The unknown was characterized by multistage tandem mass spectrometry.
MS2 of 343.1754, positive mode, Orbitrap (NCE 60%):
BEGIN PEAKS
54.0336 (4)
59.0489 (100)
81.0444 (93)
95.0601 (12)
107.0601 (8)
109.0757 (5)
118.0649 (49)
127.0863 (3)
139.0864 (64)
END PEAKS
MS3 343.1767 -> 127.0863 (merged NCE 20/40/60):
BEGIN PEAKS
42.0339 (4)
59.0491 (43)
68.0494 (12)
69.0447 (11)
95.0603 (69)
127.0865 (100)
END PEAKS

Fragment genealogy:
C18H23N4O3+ -(C12H12N2O2)-> C6H11N2O+
{"adduct": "[M+H]+", "formula": "C18H22N4O3", "smiles": "COCCn1cc(CNC(=O)C2Cc3ccccc3N2C(C)=O)cn1"}
